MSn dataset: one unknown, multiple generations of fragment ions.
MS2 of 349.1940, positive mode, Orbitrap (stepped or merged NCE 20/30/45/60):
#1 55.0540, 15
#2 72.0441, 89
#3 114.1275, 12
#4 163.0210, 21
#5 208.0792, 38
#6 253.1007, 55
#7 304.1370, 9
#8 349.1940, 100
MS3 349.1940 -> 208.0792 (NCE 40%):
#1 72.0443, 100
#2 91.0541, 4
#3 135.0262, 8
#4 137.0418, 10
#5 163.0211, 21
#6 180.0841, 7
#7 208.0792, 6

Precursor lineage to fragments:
C19H29N2O2S+ -(C8H15NO)-> C11H14NOS+
What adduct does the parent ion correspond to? [M+H]+
Give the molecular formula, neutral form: C19H28N2O2S
SMILES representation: CN(C)C(=O)c1cc2c(s1)CCC(C(=O)NC1CCCCCC1)C2
Give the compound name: N5-CYCLOHEPTYL-N2,N2-DIMETHYL-4,5,6,7-TETRAHYDRO-1-BENZOTHIOPHENE-2,5-DICARBOXAMIDE
